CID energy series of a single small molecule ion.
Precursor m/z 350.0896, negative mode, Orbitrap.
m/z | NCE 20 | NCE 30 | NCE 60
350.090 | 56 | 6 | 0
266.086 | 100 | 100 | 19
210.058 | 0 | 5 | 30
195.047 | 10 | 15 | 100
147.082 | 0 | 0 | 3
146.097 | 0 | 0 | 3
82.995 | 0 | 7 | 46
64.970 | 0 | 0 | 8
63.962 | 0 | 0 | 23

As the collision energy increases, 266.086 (C13H16NO3S-) gives way to 195.047 (C10H11O2S-) as the dominant ion.
adduct: [M-H]-
formula: C17H21NO3S2
smiles: CC(O)(CNS(=O)(=O)c1ccc2c(c1)CCCC2)c1cccs1
